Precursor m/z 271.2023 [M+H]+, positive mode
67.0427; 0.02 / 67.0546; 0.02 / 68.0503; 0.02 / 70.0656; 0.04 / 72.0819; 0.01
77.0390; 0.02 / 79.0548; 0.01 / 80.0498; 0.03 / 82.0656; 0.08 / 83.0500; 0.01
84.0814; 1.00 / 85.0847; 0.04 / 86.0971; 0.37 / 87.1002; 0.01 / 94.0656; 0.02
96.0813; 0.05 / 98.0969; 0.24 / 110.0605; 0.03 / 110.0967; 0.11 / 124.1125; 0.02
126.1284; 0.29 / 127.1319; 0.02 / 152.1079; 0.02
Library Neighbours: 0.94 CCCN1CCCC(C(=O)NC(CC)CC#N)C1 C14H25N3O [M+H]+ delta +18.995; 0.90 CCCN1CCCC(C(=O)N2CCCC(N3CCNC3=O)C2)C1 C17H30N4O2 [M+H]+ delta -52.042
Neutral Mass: 270.1943
Formula: C14H26N2O3
Fragments: 126.1284 C8H16N+, 110.0967 C7H12N+, 98.0969 C6H12N+, 86.0971 C5H12N+, 84.0814 C5H10N+
Diagnostic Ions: 84.0814 = tetrahydropyridinium (piperidine type)
Groups: ester, amide, tertiary amine, piperidine
Smiles: CCCN1CCCC(C(=O)N(C)CC(=O)OCC)C1
Name: ethyl 2-[N-methyl-1-(1-propylpiperidin-3-yl)formamido]acetate
Instrument: Bruker timsTOF Pro 2
Collision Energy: 60 eV
Ccs: 167.0
